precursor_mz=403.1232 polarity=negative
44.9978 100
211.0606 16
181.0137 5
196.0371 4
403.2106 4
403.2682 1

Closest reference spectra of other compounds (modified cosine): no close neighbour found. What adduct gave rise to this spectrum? [M+HCOO]-. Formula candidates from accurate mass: C13H22N6O2S2 (+1.2 ppm), C16H21F2N2O3P (-2.2 ppm), C18H24F2OS2 (+3.7 ppm), C16H22O9 (-3.9 ppm), C18H25ClFO2P (-4.1 ppm); 48 CHNOPSFCl formulas within 5 ppm. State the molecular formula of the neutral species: C16H22O9. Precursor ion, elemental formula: C17H23O11-. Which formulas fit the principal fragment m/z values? 211.0606 C10H11O5-; 196.0371 C9H8O5-; 44.9978 CHO2-. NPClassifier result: Terpenoids > Monoterpenoids. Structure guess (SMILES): COC(=O)c1cc(OC)c(OC2OC(C)C(O)C(O)C2O)c(OC)c1. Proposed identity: 3,5-Dimethoxy-4-[(alpha-L-rhamnopyranosyl)oxy]benzoic acid methyl ester. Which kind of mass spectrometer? Orbitrap ID-X. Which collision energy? NCE 15/20/60 merged.
